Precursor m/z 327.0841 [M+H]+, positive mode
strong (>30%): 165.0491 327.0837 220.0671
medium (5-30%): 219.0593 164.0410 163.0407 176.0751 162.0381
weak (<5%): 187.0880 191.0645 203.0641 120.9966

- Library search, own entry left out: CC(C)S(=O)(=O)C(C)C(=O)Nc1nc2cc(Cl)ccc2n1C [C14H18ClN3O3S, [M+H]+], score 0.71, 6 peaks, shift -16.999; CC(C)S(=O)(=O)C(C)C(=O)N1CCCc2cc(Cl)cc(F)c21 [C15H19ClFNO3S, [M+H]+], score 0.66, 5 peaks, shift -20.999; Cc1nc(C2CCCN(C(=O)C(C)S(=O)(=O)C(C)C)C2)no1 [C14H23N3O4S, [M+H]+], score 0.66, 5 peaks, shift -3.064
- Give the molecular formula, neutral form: C14H18N2O3S2
- Proposed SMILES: CCCS(=O)(=O)C(C)C(=O)N(C)c1nc2ccccc2s1
- Which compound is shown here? N-(1,3-benzothiazol-2-yl)-N-methyl-2-(propane-1-sulfonyl)propanamide
- Which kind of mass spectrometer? Bruker timsTOF Pro 2
- CE: 20 eV
- CCS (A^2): 171.6
